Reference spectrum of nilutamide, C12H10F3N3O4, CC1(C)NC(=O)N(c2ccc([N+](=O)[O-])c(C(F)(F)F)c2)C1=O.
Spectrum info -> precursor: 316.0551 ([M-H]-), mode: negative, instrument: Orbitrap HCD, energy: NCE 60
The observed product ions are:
Peak m/z	rel. int. [%]	Ion
41.9981	100	CNO-
202.0113	71
273.0485	42	C11H8F3N2O3-
45.9930	27	NO2-
205.0222	25
199.0368	25
227.0557	24	C11H8F3NO-
226.0478	21	C11H7F3NO-
